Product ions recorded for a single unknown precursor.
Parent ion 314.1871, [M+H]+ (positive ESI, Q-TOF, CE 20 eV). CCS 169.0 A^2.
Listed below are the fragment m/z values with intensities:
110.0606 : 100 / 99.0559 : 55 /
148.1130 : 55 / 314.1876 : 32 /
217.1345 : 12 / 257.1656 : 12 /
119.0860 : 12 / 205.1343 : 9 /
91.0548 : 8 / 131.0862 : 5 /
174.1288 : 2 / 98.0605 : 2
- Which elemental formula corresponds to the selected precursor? C18H24N3O2+
- Main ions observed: 148.1130 C10H14N+, 110.0606 C6H8NO+, 99.0559 C4H7N2O+
- Give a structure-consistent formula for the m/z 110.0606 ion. C6H8NO+
- What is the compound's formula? C18H23N3O2
- Which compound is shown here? 1-[(3,5-dimethyl-1,2-oxazol-4-yl)methyl]-1-methyl-3-[(1-phenylcyclopropyl)methyl]urea
- Structure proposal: Cc1noc(C)c1CN(C)C(=O)NCC1(c2ccccc2)CC1
